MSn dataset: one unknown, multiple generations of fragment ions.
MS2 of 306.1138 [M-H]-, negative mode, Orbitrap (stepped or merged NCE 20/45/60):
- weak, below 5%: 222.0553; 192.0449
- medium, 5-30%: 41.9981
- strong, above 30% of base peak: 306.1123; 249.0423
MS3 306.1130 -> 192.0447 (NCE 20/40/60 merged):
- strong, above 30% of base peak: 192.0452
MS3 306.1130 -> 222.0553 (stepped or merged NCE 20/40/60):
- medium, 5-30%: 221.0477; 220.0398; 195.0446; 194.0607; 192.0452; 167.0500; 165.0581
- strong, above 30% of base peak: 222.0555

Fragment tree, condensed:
C19H16NO3- -(C6H10O2)-> C13H6NO-
C19H16NO3- -(C5H8O)-> C14H8NO2-
{"formula": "C19H17NO3", "class": "Phenanthraquinones", "name": "Propanamide, N-(9,10-dihydro-9,10-dioxo-2-phenanthrenyl)-2,2-dimethyl-", "smiles": "CC(C)(C)C(=O)Nc1ccc2c(c1)C(=O)C(=O)c1ccccc1-2"}
